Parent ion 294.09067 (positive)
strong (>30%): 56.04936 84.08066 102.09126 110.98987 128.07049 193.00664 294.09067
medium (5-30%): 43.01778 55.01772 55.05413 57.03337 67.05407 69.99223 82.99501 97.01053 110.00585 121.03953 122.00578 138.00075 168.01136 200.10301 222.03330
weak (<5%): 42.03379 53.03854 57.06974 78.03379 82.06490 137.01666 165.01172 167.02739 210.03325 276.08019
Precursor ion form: [M+H]+
Which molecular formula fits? C13H15N3O3S
What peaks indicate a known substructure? 84.08066 = tetrahydropyridinium (piperidine type)
Structure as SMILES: O=C(Nc1cc(-c2cccs2)on1)N1CCC(O)CC1
MS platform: Orbitrap ID-X, MSn scans merged into one pseudo-MS2
CE: merged NCE 20/30/40/60
